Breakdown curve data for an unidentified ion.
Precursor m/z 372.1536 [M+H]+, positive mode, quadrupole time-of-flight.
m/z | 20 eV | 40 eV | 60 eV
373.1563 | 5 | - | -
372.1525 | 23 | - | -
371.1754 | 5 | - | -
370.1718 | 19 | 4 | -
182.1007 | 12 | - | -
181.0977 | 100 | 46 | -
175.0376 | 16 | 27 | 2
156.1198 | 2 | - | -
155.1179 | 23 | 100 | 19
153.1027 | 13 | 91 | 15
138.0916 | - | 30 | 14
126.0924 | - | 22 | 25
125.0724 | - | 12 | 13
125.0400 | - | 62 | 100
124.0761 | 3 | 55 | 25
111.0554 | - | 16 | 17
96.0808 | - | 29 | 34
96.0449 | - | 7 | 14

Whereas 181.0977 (C9H13N2O2+) is the most intense fragment under gentle conditions, 125.0400 (C7H6FO+) prevails under harsh ones.
Fragment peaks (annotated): 181.0977 C9H13N2O2+; 175.0376 C8H6F3O+; 155.1179 C8H15N2O+; 153.1027 C8H13N2O+; 138.0916 C8H12NO+; 126.0924 C7H12NO+; 125.0400 C7H6FO+; 124.0761 C7H10NO+. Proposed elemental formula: C17H20F3N3O3. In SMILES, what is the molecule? c1cc(OC(F)F)c(F)cc1CNC(=O)N1CCCC2C(=O)N(C)CC21.
